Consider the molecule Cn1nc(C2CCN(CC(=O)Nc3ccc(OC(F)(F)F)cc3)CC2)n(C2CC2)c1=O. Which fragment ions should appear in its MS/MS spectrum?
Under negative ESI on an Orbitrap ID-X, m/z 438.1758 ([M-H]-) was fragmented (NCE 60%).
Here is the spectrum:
68.9957 0.077 (CF3-) / 82.0294 0.076 (C4H4NO-) / 84.9902 1.000 (CF3O-) / 110.0407 0.125
134.0242 0.345 (C7H4NO2-) / 155.0039 0.104 / 176.0323 0.754 / 193.1090 0.081 (C9H13N4O-)
